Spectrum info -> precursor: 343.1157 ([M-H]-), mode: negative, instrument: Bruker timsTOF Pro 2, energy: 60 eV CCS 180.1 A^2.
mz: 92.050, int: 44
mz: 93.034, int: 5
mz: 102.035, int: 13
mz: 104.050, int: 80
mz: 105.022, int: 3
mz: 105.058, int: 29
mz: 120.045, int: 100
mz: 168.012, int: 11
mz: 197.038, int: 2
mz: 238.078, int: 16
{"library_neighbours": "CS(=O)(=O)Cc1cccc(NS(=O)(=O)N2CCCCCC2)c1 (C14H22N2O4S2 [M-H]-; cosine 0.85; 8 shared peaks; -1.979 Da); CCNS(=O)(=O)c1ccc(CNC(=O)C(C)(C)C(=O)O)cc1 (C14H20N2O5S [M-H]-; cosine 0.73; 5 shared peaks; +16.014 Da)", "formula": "C15H24N2O3S2", "fragments": "238.078 C11H14N2O2S-; 168.012 C7H6NO2S-; 104.050 C7H6N-; 102.035 C7H4N-; 92.050 C6H6N-", "rdbe": "5", "smiles": "c1ccc(NS(=O)(=O)N2CCCC2)cc1CS(=O)C(C)(C)C", "name": "N-{3-[(2-methylpropane-2-sulfinyl)methyl]phenyl}pyrrolidine-1-sulfonamide"}
